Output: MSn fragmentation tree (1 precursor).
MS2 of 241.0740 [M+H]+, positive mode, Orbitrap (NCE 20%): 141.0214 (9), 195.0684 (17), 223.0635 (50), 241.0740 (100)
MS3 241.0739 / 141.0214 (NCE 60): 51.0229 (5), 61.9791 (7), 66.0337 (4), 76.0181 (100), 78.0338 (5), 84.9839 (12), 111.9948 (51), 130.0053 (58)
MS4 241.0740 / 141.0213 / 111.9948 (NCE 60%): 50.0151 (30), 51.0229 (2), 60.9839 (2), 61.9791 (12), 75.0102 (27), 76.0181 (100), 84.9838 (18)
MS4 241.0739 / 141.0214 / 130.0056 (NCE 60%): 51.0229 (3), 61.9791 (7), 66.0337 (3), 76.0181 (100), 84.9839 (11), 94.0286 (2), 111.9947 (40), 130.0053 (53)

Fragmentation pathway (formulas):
C11H14ClN2O2+, minus C5H8O2 gives C6H6ClN2+, minus CH3N gives C5H3ClN+
1. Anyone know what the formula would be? C11H13ClN2O2
2. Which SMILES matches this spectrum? O=C(O)C1CCN(c2ccc(Cl)cn2)CC1
